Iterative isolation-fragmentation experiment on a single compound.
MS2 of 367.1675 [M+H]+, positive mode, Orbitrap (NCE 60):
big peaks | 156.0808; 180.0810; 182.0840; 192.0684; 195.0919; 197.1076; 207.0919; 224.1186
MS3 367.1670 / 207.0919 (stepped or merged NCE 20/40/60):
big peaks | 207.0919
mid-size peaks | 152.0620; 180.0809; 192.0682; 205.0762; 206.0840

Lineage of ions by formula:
C22H19N6+, minus C8H8N4 gives C14H11N2+
formula	C22H18N6
name	Rilpivirine
smiles	Cc1cc(C=CC#N)cc(C)c1Nc1ccnc(Nc2ccc(C#N)cc2)n1
